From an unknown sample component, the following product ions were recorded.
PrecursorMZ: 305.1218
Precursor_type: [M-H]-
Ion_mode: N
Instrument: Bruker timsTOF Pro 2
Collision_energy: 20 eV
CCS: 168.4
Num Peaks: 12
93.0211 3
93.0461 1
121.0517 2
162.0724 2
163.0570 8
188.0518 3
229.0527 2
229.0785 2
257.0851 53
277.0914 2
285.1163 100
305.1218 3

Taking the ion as [M-H]-, the neutral mass is 305.1218 + 1.0073 = 306.1291 Da.
Formula: C15H16F2N4O, -0.5 ppm, RDBE 9 (one of 36 candidates at 10 ppm).
How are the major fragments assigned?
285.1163 C15H14FN4O-, loss of hydrogen fluoride (FH)
257.0851 C13H10FN4O-, loss of C2H5F
93.0211 C3HN4-, loss of C12H14F2O
Structure: c1(F)ccc(C2(NC(=O)c3cnnn3CC)CCC2)c(F)c1 (C15H16F2N4O).
